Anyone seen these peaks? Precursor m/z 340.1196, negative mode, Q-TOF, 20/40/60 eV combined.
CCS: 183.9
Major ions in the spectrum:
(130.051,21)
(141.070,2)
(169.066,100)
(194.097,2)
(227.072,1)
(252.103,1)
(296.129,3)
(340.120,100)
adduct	[M-H]-
formula	C19H19NO5
smiles	O=C(O)C1CN(C(=O)COc2ccccc2-c2ccccc2)CCO1
